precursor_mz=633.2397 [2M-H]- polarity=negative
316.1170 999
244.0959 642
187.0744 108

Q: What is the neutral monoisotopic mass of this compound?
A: 317.1239
Q: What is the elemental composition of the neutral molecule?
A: C15H18F3NO3
Q: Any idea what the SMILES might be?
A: CN(CCC(=O)O)C(=O)c1ccc(C(C)(C)C(F)(F)F)cc1
Q: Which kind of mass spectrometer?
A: Bruker timsTOF Pro 2
Q: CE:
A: stepped 20/40/60 eV
Q: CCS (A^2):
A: 237.5
